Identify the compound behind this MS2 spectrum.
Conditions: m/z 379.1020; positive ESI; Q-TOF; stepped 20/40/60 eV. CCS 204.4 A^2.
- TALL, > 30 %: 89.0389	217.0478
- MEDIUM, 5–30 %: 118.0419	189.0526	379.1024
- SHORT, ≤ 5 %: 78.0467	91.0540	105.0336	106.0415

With [M+H]+ as the ion type, we get M = 379.1020 - 1.0073 = 378.0947.
Mass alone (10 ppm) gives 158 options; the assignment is C17H13F3N4O3, error +2.0 ppm, RDBE 12.
Product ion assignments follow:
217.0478 C10H8F3O2+, loss of C7H6N4O
189.0526 C9H8F3O+, loss of C8H6N4O2
89.0389 C7H5+, loss of C10H9F3N4O3
Product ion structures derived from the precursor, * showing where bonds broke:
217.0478 *C(=O)c1ccc(COCC(F)(F)F)cc1
189.0526 *c1ccc(COCC(F)(F)F)cc1
89.0389 *Cc1ccc(*)cc1
It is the C17H13F3N4O3 compound drawn as O=C(Oc1ccc(-n2cnnn2)cc1)c1ccc(COCC(F)(F)F)cc1.
